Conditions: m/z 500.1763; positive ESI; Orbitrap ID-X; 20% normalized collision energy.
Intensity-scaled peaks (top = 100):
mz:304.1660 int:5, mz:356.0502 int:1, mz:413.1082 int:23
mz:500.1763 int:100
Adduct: [M+H]+
Neutral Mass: 499.1690
Formula: C24H26FN5O4S
Smiles: O=C(NCCCN1CCOCC1)c1ccc(OCc2nnc(C(=O)Nc3ccccc3F)s2)cc1
Name: N-(2-FLUOROPHENYL)-5-[(4-{[3-(MORPHOLIN-4-YL)PROPYL]CARBAMOYL}PHENOXY)METHYL]-1,3,4-THIADIAZOLE-2-CARBOXAMIDE
